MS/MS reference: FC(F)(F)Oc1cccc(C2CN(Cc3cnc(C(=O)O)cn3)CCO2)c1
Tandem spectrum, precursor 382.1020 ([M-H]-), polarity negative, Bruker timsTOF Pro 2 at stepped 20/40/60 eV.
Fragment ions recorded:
           ProductMz    RelativeIntensity
              84.991                   74
             120.056                    6
             203.032                    9
             338.113                  100
             382.103                   98
CCS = 199.7
